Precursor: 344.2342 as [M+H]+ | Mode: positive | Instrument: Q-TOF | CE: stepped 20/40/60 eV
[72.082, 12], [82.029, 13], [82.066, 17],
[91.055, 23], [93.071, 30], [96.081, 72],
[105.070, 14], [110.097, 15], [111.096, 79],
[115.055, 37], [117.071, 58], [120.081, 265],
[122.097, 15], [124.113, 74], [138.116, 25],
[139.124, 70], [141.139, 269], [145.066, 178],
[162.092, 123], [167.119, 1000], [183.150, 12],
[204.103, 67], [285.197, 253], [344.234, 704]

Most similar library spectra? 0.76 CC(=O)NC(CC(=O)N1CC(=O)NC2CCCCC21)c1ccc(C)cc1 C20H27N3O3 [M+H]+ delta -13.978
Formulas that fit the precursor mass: C12H31ClFN7O (+1.9 ppm), C10H30FN9OS (-2.6 ppm), C20H29N3O2 (+2.8 ppm), C14H31F2N3O4 (-3.9 ppm); 20 CHNOPSFCl formulas within 10 ppm
Candidate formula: C20H29N3O2
What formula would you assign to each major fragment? 285.197 C18H25N2O+, 167.119 C9H15N2O+, 145.066 C10H9O+, 141.139 C8H17N2+, 120.081 C8H10N+
Which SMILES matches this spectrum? CC(=O)NC(CC(=O)N1CC2CCCN2CC1C)c1ccc(C)cc1
